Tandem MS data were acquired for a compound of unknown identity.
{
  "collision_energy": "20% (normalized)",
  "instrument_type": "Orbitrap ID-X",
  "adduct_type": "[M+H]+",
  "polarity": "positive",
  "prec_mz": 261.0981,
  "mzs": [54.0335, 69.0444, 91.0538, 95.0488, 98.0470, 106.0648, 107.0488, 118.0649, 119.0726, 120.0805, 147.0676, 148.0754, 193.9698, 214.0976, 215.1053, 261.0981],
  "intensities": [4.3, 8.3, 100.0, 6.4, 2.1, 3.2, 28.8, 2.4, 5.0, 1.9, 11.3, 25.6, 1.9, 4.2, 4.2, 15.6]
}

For [M+H]+ the neutral molecule weighs 261.0981 - 1.0073 = 260.0908.
13 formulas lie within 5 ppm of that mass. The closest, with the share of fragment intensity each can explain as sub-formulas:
C12H12N4O3 -0.4 ppm, 99%
C12H20O2S2 +1.4 ppm, 64%
C7H13ClN8O +2.8 ppm, 78%
C11H16O7 +4.7 ppm, 64%
C9H13FN4O4 -4.8 ppm, 97%
Candidate C12H12N4O3 preferred (-0.4 ppm, RDBE 9); candidates such as C9H13FN4O4 achieve the same coverage only with more heteroatom kinds.
My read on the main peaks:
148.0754 C9H10NO+, loss of C3H3N3O2
119.0726 C8H9N+, loss of C4H4N3O3
91.0538 C7H7+, loss of C5H6N4O3; benzyl/tropylium
69.0444 C3H5N2+, loss of C9H8N2O3
54.0335 C3H4N+, loss of C9H9N3O3
Solution: Benznidazole (C12H12N4O3), SMILES O=C(Cn1ccnc1[N+](=O)[O-])NCc1ccccc1.
